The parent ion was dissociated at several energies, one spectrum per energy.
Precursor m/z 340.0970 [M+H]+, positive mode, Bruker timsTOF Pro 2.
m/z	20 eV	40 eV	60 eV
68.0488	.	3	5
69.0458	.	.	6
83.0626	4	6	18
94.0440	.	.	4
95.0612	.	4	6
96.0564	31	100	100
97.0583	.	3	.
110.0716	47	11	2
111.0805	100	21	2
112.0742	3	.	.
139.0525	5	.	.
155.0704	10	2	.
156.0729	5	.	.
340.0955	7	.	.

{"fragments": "110.0716 C5H8N3+, 96.0564 C4H6N3+", "formula": "C14H17N3O5S", "smiles": "CCOc1ccc(S(=O)(=O)NC(C(=O)O)c2ccnn2C)cc1"}
